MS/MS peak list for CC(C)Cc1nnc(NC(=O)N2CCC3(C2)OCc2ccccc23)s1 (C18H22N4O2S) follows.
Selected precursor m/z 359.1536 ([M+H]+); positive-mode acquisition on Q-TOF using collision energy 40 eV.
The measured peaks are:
mz,intensity,formula
202.087,5,C12H12NO2+
184.054,100,C7H10N3OS+
176.108,6,C11H14NO+
174.055,27,C10H8NO2+
158.097,18,C11H12N+
146.061,11,C9H8NO+
142.008,9,C4H4N3OS+
132.085,7,
131.086,38,C10H11+
131.050,5,C9H7O+
130.067,5,C9H8N+
129.070,9,C10H9+
117.071,6,C9H9+
103.055,5,C8H7+
91.055,6,C7H7+
